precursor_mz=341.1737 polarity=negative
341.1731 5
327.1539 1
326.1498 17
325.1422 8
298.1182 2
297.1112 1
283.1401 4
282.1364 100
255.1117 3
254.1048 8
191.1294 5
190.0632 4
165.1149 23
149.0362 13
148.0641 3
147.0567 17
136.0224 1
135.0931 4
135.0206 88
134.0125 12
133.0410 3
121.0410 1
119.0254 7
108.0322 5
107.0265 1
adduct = [M-H]-
neutral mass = 342.1804
formula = C17H22N6O2
fragments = 326.1498 C16H18N6O2-; 325.1422 C16H17N6O2-; 282.1364 C15H16N5O-; 254.1048 C13H12N5O-; 165.1149 C8H13N4-; 149.0362 C7H5N2O2-; 147.0567 C8H7N2O-; 135.0206 C6H3N2O2-
rdbe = 10
smiles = COc1ccc(NC(=O)N2CCC(c3nnc4n3CCC4)CC2)cn1
instrument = Bruker timsTOF Pro 2
collision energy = 40 eV
ccs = 198.8
